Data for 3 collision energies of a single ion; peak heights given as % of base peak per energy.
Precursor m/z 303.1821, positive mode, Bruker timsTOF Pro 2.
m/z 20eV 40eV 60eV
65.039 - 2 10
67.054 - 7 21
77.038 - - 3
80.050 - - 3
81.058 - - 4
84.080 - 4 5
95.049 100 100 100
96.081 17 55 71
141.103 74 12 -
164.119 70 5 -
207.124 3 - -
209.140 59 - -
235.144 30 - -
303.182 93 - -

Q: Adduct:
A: [M+H]+
Q: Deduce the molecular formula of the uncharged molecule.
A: C16H22N4O2
Q: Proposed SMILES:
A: CC(NC(=O)CN1CCCC1Cn1cccn1)c1ccco1
